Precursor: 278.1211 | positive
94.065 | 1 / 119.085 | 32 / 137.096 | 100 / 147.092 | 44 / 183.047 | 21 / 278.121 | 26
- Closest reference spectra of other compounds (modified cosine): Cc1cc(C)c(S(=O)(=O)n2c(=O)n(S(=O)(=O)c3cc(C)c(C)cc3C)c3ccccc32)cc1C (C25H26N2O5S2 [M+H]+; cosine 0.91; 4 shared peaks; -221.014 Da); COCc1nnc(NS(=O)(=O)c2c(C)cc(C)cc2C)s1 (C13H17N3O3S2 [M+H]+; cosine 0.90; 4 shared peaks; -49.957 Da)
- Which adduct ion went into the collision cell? [M+H]+
- Predicted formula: C15H19NO2S
- Which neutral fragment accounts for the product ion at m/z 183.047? C6H9N
- 2D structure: n1(S(=O)(=O)c2c(C)cc(C)cc2C)cc(C)cc1C
- Which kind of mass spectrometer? Orbitrap ID-X
- Energy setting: NCE 20
